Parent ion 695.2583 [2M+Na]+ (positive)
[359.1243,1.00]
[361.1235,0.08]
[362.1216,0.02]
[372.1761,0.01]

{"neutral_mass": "336.1353", "formula": "C16H21ClN4O2", "instrument": "Bruker timsTOF Pro 2", "collision_energy": "20 eV", "ccs": "238.9"}
